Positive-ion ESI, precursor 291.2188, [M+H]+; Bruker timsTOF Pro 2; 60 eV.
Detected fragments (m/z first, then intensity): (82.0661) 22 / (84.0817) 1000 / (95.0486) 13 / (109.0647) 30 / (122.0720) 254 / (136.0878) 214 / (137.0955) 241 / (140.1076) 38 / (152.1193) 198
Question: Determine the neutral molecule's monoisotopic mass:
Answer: 290.2107
Question: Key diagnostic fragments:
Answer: 84.0817 = tetrahydropyridinium (piperidine type)
Question: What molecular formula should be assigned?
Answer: C16H26N4O
Question: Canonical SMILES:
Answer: CCC(=O)N1CCCC(Nc2ccnc(C(C)(C)C)n2)C1
